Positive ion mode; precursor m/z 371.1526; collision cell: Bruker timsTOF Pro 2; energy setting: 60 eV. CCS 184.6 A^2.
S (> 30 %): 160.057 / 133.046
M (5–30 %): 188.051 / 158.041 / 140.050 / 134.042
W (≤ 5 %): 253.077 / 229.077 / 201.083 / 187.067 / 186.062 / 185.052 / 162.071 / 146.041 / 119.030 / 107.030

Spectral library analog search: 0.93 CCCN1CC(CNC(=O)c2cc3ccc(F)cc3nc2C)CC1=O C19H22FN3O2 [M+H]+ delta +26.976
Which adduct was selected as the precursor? [M+H]+
Anyone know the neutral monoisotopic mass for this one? 370.1441
Formulas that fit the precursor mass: C19H19FN4O3 (+3.3 ppm), C10H22F4N4O6 (-6.0 ppm), C10H23ClN8O5 (-7.2 ppm), C9H20ClF5N8 (+9.1 ppm); 88 CHNOPSFCl formulas within 10 ppm
Which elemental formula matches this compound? C19H19FN4O3
Report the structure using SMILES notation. COC1CC(c2nnc(C)o2)N(C(=O)c2cc3ccc(F)cc3nc2C)C1
Structure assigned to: 7-fluoro-3-[(2R,4S)-4-methoxy-2-(5-methyl-1,3,4-oxadiazol-2-yl)pyrrolidine-1-carbonyl]-2-methylquinoline
